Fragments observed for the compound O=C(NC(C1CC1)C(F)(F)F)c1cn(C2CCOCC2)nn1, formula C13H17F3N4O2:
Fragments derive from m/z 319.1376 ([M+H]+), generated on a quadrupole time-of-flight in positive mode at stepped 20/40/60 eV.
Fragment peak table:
85.040:9 85.065:20[C5H9O+] 96.020:11 103.036:10[C5H5F2+] 180.078:65[C8H10N3O2+] 207.075:44 235.081:38[C8H10F3N4O+] 319.138:100[C13H18F3N4O2+]
